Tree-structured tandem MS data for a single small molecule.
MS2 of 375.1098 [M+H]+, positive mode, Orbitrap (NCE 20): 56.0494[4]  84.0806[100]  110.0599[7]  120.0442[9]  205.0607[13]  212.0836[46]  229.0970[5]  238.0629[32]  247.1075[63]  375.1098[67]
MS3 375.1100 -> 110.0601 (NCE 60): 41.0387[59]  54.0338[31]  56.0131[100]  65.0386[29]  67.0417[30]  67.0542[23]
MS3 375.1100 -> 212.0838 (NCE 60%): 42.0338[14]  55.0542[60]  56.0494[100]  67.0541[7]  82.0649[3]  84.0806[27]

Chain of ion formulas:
C19H20ClN2O4+ -(C13H12ClNO3)-> C6H8NO+
C19H20ClN2O4+ -(C8H5NO3)-> C11H15ClNO+
Question: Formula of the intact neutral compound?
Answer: C19H19ClN2O4
Question: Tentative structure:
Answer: O=C(O)c1cccc(NC(=O)N2CCC(Oc3ccccc3Cl)CC2)c1
